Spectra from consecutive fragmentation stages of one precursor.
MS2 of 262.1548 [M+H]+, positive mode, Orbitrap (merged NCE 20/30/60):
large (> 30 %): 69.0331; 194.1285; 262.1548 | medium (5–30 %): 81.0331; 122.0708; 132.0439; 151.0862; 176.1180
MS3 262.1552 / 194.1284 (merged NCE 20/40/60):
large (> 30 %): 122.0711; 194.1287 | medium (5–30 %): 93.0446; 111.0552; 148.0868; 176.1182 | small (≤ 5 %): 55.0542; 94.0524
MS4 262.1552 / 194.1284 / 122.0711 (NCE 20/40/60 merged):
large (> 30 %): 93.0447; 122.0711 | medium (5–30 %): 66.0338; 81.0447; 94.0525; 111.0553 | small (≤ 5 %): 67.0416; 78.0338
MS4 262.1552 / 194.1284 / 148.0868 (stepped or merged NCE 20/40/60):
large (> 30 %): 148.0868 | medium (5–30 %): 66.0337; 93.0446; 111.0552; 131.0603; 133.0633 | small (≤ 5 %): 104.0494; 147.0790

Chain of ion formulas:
C14H20N3O2+, minus C4H4O gives C10H16N3O+, minus C4H8O gives C6H8N3+
C14H20N3O2+, minus C4H4O gives C10H16N3O+, minus C2H6O gives C8H10N3+
1. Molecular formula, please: C14H19N3O2
2. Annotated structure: O=C(Nc1cccnc1N1CCC(O)CC1)C1CC1
